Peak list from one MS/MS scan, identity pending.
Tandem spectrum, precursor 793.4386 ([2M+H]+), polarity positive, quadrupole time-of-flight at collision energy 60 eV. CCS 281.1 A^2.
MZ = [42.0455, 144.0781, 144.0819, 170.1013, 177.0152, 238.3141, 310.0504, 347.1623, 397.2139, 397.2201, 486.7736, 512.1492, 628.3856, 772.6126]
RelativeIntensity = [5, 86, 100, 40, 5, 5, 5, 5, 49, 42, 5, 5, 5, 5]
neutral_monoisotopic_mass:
396.2161
Q: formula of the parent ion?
C44H57N8O6+
Write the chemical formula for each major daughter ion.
144.0819 C10H10N+; 42.0455 C3H6+
Fragment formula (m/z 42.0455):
C3H6+
Which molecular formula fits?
C22H28N4O3
How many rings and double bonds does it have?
11
Key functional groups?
amide, lactam, benzene ring, indole
Elucidated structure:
Cc1cn(CC(=O)N(CCNC(=O)C2CCC(=O)N2C)C2CC2)c2ccccc12
